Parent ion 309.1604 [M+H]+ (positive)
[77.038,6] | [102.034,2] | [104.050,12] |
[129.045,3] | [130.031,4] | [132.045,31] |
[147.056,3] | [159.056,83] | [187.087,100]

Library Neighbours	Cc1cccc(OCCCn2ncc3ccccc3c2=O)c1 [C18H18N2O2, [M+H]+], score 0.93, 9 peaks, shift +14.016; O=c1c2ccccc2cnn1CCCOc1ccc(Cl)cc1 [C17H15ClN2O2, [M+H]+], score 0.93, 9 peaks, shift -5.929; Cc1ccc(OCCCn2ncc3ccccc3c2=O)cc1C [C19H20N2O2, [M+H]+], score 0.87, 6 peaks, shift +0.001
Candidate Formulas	C19H20N2O2 (+2.1 ppm), C11H24N4O4S (+4.2 ppm), C15H26ClFO3 (-7.6 ppm), C14H18F2N6 (-9.7 ppm); 26 CHNOPSFCl formulas within 10 ppm
Formula	C19H20N2O2
Precursor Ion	C19H21N2O2+
Rdbe	11
Smiles	Cc1ccc(C)c(OCCCn2ncc3ccccc3c2=O)c1
Instrument	Bruker timsTOF Pro 2
Collision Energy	20/40/60 eV combined
Ccs	173.7
